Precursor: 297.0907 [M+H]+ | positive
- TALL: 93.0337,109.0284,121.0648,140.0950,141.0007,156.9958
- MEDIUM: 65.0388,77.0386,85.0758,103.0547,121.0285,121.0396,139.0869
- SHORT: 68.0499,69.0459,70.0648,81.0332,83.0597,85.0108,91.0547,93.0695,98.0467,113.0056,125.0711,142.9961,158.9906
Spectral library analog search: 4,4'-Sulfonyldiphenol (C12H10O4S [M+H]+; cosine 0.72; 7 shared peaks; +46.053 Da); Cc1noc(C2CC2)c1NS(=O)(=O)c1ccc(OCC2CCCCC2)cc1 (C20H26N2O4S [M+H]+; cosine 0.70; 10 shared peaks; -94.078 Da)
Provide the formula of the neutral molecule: C13H16N2O4S
Class-specific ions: 77.0386 = phenyl
Degree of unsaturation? 7
Annotated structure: CC(C)c1noc(C(C)S(=O)(=O)c2ccc(O)cc2)n1
Which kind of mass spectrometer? Bruker timsTOF Pro 2
CE: 40 eV
Collision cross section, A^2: 164.2
